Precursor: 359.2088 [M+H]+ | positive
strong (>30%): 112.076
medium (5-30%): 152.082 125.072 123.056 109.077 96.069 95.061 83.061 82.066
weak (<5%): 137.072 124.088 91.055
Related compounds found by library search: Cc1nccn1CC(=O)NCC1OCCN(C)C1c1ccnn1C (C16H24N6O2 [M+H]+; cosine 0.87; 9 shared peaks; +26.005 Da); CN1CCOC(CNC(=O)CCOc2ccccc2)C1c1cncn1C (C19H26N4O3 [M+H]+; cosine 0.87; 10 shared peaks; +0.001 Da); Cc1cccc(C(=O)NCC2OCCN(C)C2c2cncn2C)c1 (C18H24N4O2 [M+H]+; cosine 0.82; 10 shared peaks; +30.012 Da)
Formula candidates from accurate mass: C19H26N4O3 (+2.9 ppm), C10H31N8O2PS (-3.6 ppm), C12H23FN10O2 (+7.2 ppm), C24H26N2O (-8.3 ppm); 44 CHNOPSFCl formulas within 10 ppm
Identify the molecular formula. C19H26N4O3
Precursor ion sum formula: C19H27N4O3+
Label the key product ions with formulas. 152.082 C7H10N3O+, 125.072 C6H9N2O+, 123.056 C6H7N2O+, 112.076 C6H10NO+, 109.077 C6H9N2+, 96.069 C5H8N2+, 95.061 C5H7N2+, 83.061 C4H7N2+
What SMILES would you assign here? Cc1ccc(OCC(=O)NCC2OCCN(C)C2c2cncn2C)cc1
Name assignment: N-{[(2S,3S)-4-methyl-3-(1-methyl-1H-imidazol-5-yl)morpholin-2-yl]methyl}-2-(4-methylphenoxy)acetamide
Instrument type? Bruker timsTOF Pro 2
Which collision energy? 60 eV
Collision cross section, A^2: 182.7
